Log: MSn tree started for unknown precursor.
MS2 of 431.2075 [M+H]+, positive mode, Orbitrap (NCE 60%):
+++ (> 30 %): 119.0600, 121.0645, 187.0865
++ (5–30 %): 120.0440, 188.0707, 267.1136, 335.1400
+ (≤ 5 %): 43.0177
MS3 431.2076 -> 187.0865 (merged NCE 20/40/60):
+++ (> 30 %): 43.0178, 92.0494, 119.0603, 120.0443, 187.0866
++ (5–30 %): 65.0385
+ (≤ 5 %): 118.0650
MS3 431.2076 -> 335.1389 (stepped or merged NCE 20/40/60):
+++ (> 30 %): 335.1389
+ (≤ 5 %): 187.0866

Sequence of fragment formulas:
C25H27N4O3+ -(C14H16N2O2)-> C11H11N2O+
C25H27N4O3+ -(C5H8N2)-> C20H19N2O3+
{"formula": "C25H26N4O3", "smiles": "COc1ccc(CC(=O)Nc2ccc(-c3nc(Cn4nc(C)cc4C)c(C)o3)cc2)cc1"}
